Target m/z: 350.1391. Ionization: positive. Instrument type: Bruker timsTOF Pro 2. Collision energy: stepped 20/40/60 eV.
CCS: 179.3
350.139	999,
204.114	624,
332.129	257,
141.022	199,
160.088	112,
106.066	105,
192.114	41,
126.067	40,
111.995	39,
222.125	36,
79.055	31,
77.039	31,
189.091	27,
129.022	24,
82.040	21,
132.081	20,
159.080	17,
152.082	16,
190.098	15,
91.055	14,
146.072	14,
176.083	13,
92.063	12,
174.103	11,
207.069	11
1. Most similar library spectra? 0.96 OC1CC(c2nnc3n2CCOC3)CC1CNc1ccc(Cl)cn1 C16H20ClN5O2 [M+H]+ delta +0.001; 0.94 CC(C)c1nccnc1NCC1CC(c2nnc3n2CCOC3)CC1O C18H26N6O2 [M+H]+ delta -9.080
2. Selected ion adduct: [M+H]+
3. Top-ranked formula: C16H20ClN5O2
4. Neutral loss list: H2O (water) to 332.129
5. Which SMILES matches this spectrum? c1ccc(Cl)c(NCC2CC(c3nnc4n3CCOC4)CC2O)n1
